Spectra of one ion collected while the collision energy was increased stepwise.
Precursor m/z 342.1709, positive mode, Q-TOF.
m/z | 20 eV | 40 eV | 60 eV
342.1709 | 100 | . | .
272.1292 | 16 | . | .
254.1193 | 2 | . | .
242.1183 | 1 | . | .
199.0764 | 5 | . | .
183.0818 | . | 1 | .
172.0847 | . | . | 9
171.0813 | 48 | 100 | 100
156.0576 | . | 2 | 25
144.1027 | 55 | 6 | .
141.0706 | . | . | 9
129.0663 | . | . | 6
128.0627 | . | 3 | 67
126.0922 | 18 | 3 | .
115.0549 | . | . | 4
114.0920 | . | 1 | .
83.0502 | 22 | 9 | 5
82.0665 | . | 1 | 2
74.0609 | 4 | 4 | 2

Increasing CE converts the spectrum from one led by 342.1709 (C20H24NO4+) to one led by 171.0813 (C12H11O+).
- Adduct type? [M+H]+
- Dominant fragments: 272.1292 C16H18NO3+; 171.0813 C12H11O+; 156.0576 C11H8O+; 144.1027 C7H14NO2+; 128.0627 C10H8+; 126.0922 C7H12NO+; 83.0502 C5H7O+
- From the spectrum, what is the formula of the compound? C20H23NO4
- Predicted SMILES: COc1ccc2cccc(CC(=O)N3CCOC4(CCOC4)C3)c2c1
